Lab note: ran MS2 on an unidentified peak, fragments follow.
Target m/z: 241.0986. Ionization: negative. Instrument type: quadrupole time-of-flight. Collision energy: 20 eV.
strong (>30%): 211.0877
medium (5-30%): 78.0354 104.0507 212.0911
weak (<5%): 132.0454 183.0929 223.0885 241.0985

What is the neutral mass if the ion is [M-H]-? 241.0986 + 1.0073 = 242.1059 Da.
Considering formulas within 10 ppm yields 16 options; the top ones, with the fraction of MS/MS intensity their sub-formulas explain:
C6H16ClFN6O +0.3 ppm, 87%
C14H14N2O2 +1.4 ppm, 89%
C11H15FN2O3 -3.3 ppm, 12%
C6H18N4O4S +4.1 ppm, 75%
C7H11FN8O +7.8 ppm, 13%
Formula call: C14H14N2O2 | +1.4 ppm | RDBE 9
Peak-by-peak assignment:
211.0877 C13H11N2O-, loss of formaldehyde (CH2O)
183.0929 C12H11N2-, loss of C2H2O2
132.0454 C8H6NO-, loss of C6H7NO
104.0507 C7H6N-, loss of C7H7NO2
78.0354 C5H4N-, loss of C9H9NO2
Possible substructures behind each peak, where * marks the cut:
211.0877 *C(NC(=O)c1ccncc1)c1ccccc1
132.0454 *C(=O)NC(*)c1ccccc1
104.0507 *NC(*)c1ccccc1
78.0354 *c1ccncc1
Verdict: O=C(NC(CO)c1ccccc1)c1ccncc1 (formula C14H14N2O2).
